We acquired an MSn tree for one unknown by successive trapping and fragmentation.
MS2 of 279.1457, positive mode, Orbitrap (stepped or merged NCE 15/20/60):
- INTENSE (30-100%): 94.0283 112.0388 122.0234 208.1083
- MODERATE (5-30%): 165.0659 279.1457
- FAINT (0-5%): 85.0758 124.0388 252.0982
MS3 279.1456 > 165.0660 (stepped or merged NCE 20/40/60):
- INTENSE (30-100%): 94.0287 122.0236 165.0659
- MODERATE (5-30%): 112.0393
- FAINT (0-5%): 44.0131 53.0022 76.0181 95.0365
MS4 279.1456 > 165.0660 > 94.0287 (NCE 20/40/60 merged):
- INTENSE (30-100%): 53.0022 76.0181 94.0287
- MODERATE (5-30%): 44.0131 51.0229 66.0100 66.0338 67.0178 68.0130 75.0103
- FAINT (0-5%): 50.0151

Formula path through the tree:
C13H19N4O3+ -(C5H10N2O)-> C8H9N2O2+ -(C3H5NO)-> C5H4NO+
ADDUCT	[M+H]+
FORMULA	C13H18N4O3
SMILES	CCNC(=O)N1CCN(C(=O)c2cncc(O)c2)CC1
